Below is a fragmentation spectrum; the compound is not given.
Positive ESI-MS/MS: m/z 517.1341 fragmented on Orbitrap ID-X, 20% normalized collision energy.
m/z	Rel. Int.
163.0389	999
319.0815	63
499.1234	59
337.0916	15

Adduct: [M+H]+
Precursor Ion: C25H25O12+
Neutral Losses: H2O (water) to 499.1234
Diagnostic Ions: 163.0389 = caffeoyl acylium
Formula: C25H24O12
Rdbe: 14
Groups: carboxylic acid, ester, phenol, alcohol, benzene ring
Smiles: O=C(C=Cc1ccc(O)c(O)c1)OC1CC(O)(C(=O)O)CC(OC(=O)C=Cc2ccc(O)c(O)c2)C1O
Name: Dicaffeoylquinic acid
Main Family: Asteraceae
